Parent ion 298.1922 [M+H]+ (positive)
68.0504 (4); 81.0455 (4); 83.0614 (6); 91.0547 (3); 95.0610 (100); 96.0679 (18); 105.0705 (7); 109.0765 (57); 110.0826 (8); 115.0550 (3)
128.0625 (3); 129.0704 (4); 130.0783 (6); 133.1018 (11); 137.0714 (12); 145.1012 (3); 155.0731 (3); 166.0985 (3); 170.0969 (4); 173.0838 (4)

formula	C18H23N3O
fragments	137.0714 C7H9N2O+, 133.1018 C10H13+, 109.0765 C6H9N2+, 105.0705 C8H9+, 95.0610 C5H7N2+
smiles	Cc1cc(C)c2c(c1)CCN(C(=O)CCc1cncn1C)C2
instrument	Bruker timsTOF Pro 2
collision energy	60 eV
ccs	175.7
